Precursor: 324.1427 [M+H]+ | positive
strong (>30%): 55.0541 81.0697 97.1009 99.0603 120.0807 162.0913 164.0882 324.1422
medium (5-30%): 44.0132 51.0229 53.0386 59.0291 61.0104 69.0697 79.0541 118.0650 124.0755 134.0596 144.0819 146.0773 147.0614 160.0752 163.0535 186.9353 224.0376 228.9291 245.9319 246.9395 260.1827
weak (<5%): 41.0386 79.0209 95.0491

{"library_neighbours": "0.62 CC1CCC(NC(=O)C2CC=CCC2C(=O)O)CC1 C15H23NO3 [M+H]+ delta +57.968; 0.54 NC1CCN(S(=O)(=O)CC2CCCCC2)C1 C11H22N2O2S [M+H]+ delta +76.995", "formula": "C14H23F2NO3S", "fragments": "164.0882 C7H12F2NO+, 99.0603 C6H8F+, 97.1009 C7H13+, 81.0697 C6H9+, 55.0541 C4H7+", "smiles": "O=C(NS(=O)(=O)CC1CCCCC1)C1CCCC1C(F)F", "instrument": "Orbitrap ID-X, MSn scans merged into one pseudo-MS2", "collision_energy": "stepped or merged NCE 20/30/40/60"}
